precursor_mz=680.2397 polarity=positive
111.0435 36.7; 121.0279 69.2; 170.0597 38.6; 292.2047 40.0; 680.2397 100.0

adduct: [M]+
formula: C44H32N4O4
smiles: Oc1cccc(-c2c3nc(c(-c4cccc(O)c4)c4ccc([nH]4)c(-c4cccc(O)c4)c4nc(c(-c5cccc(O)c5)c5ccc2[nH]5)CC4)C=C3)c1
name: Temoporfin
instrument: Orbitrap ID-X
collision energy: merged NCE 20/60
